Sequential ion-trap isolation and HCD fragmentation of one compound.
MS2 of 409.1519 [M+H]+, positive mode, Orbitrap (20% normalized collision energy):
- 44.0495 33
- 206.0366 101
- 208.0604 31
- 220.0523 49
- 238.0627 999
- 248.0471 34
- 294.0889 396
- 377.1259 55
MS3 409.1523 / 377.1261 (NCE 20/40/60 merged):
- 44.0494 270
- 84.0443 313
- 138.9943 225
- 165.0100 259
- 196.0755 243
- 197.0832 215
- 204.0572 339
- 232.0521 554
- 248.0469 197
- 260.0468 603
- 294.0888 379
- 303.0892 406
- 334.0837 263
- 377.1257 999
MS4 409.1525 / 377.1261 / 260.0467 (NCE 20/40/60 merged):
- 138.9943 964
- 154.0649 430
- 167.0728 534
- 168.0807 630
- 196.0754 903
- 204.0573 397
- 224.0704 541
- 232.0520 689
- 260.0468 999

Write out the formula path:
C20H26ClN2O5+, minus CH4O gives C19H22ClN2O4+, minus C5H11NO2 gives C14H11ClNO2+
Molecular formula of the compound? C20H25ClN2O5. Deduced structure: CCOC(=O)C1=C(COCCN)NC(C)=C(C(=O)OC)C1c1ccccc1Cl. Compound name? Levamlodipine.
